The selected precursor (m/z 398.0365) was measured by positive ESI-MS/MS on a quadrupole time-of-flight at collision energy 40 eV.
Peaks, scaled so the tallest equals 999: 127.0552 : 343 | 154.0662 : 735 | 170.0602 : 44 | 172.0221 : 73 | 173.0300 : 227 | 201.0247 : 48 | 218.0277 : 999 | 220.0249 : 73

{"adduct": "[M+H]+", "formula": "C19H12ClN3O3S", "groups": "aniline nitrogen, sulfonamide, benzene ring, aryl chloride", "smiles": "O=S1(=O)c2cccc3cccc(c23)N1Cc1nc(-c2cccc(Cl)c2)no1"}
